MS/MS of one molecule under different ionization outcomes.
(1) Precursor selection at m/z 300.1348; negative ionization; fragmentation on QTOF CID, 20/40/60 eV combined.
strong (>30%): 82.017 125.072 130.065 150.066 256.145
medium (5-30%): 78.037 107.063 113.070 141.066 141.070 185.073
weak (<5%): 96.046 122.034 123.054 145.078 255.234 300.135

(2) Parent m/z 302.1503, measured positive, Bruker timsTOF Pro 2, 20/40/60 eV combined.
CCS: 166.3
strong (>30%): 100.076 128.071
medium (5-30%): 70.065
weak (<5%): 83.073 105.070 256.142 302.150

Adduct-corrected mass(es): 301.1421 from 300.1348 as [M-H]-; 301.1430 from 302.1503 as [M+H]+.
{"formula": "C16H19N3O3", "fragments": "from the [M+H]+ precursor, 128.071 C6H10NO2+, 100.076 C5H10NO+, 70.065 C4H8N+", "smiles": "Cc1ccccc1Cc1noc(CN2CCCC2C(=O)O)n1"}
